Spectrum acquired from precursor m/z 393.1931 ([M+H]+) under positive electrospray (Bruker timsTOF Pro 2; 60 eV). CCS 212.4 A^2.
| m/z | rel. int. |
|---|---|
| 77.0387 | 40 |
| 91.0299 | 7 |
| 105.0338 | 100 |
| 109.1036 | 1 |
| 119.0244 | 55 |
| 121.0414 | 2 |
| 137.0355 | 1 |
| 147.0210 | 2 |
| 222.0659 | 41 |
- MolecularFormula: C22H24N4O3
- 2D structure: O=C(NCCC1=CCCCC1)C(=O)Nc1ccc(NC(=O)c2ccccc2)nc1
- Give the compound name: N'-(6-benzamidopyridin-3-yl)-N-[2-(cyclohex-1-en-1-yl)ethyl]ethanediamide
